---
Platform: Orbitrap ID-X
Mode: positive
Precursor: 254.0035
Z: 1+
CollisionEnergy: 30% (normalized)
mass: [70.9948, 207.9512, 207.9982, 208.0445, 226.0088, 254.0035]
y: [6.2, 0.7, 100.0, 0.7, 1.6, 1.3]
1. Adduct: [M+H]+
2. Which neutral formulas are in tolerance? C11H8ClNO2S (-0.8 ppm), C9H2ClF2N5 (-1.8 ppm), C9H4FN3O3S (+1.9 ppm), C6H9Cl2N5S (+2.6 ppm); 16 CHNOPSFCl formulas within 5 ppm
3. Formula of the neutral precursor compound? C11H8ClNO2S
4. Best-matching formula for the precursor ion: C11H9ClNO2S+
5. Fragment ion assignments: 207.9982 C10H7ClNS+
6. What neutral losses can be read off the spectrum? CH2O2 (formic acid (or H2O + CO)) to 207.9982
7. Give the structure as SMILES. O=C(O)Cc1csc(-c2cccc(Cl)c2)n1
